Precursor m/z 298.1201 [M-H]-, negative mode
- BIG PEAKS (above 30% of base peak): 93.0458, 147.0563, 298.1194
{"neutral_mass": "299.1270", "candidate_formulas": "C16H17N3O3 (+1.3 ppm), C11H26ClN3S2 (+5.7 ppm), C13H21N3O3S (-10.0 ppm); 32 CHNOPSFCl formulas within 10 ppm", "formula": "C16H17N3O3", "rdbe": "10", "groups": "amide, methoxy, benzene ring, pyridine", "smiles": "c1ccncc1NC(=O)CCNC(=O)c1ccc(OC)cc1", "name": "3-[(4-methoxyphenyl)formamido]-N-(pyridin-3-yl)propanamide", "instrument": "Bruker timsTOF Pro 2", "collision_energy": "20/40/60 eV combined"}
